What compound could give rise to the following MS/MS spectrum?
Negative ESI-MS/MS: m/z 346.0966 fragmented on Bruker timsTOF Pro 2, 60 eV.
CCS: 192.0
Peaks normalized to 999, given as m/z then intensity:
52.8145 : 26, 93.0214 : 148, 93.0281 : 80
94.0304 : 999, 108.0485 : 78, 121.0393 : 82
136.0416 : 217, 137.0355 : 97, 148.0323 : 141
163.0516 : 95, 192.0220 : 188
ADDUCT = [M-H]-
FRAGMENTS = 192.0220 C10H7ClNO-, 136.0416 C7H6NO2-, 94.0304 C5H4NO-
FORMULA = C17H18ClN3O3
RDBE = 10
GROUPS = amide, methoxy, aniline nitrogen, benzene ring, pyridine, pyrrolidine, aryl chloride
SMILES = COc1ccc(Cl)cc1N1CCC(NC(=O)c2cc[nH]c(=O)c2)C1
